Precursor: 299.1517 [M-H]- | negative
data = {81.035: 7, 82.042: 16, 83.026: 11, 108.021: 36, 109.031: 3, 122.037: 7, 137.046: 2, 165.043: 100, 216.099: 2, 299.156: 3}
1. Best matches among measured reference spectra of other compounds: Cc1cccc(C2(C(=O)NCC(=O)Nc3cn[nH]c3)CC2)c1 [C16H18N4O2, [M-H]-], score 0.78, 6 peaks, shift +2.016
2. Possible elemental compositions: C16H20N4O2 (+1.2 ppm), C16H28OS2 (+2.7 ppm), C14H25N2O3P (-4.3 ppm); 25 CHNOPSFCl formulas within 10 ppm
3. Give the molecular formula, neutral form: C16H20N4O2
4. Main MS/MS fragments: 165.043 C6H5N4O2-, 122.037 C5H4N3O-, 109.031 C6H5O2-, 108.021 C4H2N3O-, 83.026 C3H3N2O-, 82.042 C3H4N3-, 81.035 C5H5O-
5. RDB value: 9
6. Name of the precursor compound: 2-methyl-2-(4-methylphenyl)-N-{[(1H-pyrazol-4-yl)carbamoyl]methyl}propanamide
7. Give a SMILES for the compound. Cc1ccc(C(C)(C)C(=O)NCC(=O)Nc2cn[nH]c2)cc1
8. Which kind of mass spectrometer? Bruker timsTOF Pro 2
9. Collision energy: 40 eV
10. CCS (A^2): 179.6
